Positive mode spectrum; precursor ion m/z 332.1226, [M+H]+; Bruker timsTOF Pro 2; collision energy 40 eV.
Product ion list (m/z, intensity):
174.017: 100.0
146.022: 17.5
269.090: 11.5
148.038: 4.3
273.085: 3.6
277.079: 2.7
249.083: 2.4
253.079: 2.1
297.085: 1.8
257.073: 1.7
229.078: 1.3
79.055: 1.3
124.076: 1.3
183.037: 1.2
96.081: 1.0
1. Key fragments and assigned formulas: 273.085 C12H12F3N2O2+; 269.090 C13H12F3N2O+; 174.017 C7H3F3NO+; 148.038 C6H5F3N+; 146.022 C6H3F3N+
2. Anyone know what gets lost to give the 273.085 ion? C2H5NO
3. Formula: C14H16F3N3O3
4. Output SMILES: c1cncc(C(F)(F)F)c1C(=O)N1CCCC(O)(CC(N)=O)C1
